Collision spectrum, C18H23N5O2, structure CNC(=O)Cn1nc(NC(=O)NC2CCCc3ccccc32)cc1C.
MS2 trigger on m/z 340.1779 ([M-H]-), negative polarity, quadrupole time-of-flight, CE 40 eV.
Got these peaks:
       m/z  Abund [%]
=====================
   81.0462          3
   95.0493         88
  108.0570        100
  110.0728         32
  136.0518          8
  165.0765          3
  167.0945         52
Collision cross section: 193.1
